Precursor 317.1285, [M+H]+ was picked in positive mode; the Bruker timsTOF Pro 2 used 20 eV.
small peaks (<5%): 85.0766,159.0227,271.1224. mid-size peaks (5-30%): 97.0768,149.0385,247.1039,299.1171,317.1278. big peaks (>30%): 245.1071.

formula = C12H20N4O4S
smiles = CCn1cc(S(=O)(=O)N2CCN(C(=O)C(C)O)CC2)cn1
